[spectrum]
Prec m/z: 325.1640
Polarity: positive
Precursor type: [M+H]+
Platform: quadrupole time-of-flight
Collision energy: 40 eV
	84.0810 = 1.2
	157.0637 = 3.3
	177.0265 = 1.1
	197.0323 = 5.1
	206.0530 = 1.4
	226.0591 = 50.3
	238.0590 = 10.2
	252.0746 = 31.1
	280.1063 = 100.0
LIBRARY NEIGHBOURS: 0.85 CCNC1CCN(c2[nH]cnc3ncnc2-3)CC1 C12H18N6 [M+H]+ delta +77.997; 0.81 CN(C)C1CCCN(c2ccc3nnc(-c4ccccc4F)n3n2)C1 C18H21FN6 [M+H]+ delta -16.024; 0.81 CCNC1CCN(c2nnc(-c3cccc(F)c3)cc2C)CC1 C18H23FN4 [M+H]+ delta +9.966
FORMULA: C16H19F3N4
FRAGMENTS: 280.1063 C14H13F3N3+; 252.0746 C12H9F3N3+; 238.0590 C11H7F3N3+; 226.0591 C10H7F3N3+; 197.0323 C9H4F3N2+
SMILES: CN(C)C1CCCN(c2ncnc3c(C(F)(F)F)cccc23)C1
